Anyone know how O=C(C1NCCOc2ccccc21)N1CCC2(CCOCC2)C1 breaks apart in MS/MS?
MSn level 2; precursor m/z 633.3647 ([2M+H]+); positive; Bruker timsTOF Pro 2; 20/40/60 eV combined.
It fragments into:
317.1873 100
170.1197 7
148.0764 50
142.1244 3
Ion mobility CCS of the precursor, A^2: 249.1
